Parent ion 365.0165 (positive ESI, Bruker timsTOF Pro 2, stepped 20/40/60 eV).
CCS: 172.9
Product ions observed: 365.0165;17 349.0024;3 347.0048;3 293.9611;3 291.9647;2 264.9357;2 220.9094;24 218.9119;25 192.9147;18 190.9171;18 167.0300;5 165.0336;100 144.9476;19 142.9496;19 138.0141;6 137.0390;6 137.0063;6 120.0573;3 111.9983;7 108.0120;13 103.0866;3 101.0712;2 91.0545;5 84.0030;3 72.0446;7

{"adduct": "[M+H]+", "formula": "C12H17BrN2O4S", "smiles": "CCOc1ccc(Br)cc1S(=O)(=O)NCC(=O)N(C)C", "name": "2-(5-bromo-2-ethoxybenzenesulfonamido)-N,N-dimethylacetamide"}
